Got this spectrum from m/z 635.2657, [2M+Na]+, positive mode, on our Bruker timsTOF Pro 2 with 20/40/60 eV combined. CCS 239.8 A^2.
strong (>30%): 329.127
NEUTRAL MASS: 306.1380
FORMULA: C16H19FN2O3
RDBE: 8
